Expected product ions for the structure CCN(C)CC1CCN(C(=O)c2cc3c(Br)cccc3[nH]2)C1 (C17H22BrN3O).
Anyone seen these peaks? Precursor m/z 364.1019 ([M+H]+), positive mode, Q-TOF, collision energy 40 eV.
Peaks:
tall (>30%): [143.155; 221.955]
medium (5-30%): [72.081; 84.081; 169.134; 193.960; 207.976]
short (<5%): [166.949; 364.103]
